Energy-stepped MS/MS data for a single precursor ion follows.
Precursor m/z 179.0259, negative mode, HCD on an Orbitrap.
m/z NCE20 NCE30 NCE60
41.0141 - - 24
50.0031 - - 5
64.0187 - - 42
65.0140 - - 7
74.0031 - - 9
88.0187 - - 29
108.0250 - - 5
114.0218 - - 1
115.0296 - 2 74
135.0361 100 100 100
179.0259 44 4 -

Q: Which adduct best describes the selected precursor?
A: [M-H]-
Q: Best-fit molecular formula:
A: C8H5FN2O2
Q: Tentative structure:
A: c1c(F)cc2[nH]cnc2c1C(=O)O
